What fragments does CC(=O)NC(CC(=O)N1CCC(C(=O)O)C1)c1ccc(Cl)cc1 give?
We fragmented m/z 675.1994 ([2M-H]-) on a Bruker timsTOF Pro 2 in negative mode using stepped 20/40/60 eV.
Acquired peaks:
(114.0557; 6) (C5H8NO2-); (234.0694; 14) (C13H13ClNO-); (239.0593; 2) (C11H12ClN2O2-); (278.0581; 15) (C14H13ClNO3-); (293.1071; 3) (C15H18ClN2O2-); (337.0953; 100) (C16H18ClN2O4-)
